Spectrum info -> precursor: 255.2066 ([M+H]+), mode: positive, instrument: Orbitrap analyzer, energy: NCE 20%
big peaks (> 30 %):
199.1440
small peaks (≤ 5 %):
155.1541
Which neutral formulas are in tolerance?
C14H26N2O2 (-0.4 ppm)
What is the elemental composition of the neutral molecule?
C14H26N2O2
Structure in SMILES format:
CC(C)(C)OC(=O)N1CCC2(CCCNC2)CC1
